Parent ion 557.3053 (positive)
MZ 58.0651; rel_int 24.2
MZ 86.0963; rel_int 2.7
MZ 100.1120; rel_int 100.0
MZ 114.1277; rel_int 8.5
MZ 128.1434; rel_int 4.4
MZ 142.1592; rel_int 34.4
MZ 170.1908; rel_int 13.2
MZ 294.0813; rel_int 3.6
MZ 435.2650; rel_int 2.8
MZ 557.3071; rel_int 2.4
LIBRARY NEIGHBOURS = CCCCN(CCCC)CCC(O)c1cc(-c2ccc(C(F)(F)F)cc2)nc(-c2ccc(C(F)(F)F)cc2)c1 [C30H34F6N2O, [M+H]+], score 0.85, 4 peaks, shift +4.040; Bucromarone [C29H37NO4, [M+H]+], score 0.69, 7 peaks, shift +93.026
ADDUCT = [M+H]+
CANDIDATE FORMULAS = C31H41F5O3 (+0.8 ppm), C33H46Cl2N2O (-1.3 ppm), C31H44N2O5S (+1.7 ppm), C17H42F2N8O10 (-2.1 ppm), C21H43ClF2N10OS (-3.3 ppm); 135 CHNOPSFCl formulas within 5 ppm
FORMULA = C31H44N2O5S
CLASS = Organooxygen compounds / Carbonyl compounds
SMILES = CCCCc1oc2ccc(NS(C)(=O)=O)cc2c1C(=O)c1ccc(OCCCN(CCCC)CCCC)cc1
NAME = Dronedarone
INSTRUMENT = Orbitrap ID-X
COLLISION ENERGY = NCE 45
